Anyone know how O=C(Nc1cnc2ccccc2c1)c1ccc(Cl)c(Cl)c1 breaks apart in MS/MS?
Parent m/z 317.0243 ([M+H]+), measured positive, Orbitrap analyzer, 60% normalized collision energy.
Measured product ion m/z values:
146.060 100
172.956 92 C7H3Cl2O+
171.055 45 C10H7N2O+
117.057 43
144.068 42 C9H8N2+
145.076 30 C9H9N2+
118.065 17
317.024 15 C16H11Cl2N2O+
